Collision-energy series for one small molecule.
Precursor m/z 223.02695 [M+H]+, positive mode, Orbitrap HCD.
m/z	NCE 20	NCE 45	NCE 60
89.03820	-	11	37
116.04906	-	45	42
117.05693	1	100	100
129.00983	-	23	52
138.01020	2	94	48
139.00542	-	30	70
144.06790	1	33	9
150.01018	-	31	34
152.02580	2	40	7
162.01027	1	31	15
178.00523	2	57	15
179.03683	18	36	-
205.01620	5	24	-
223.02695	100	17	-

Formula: C10H7ClN2O2
Smiles: O=C(O)c1cnn(-c2ccccc2Cl)c1
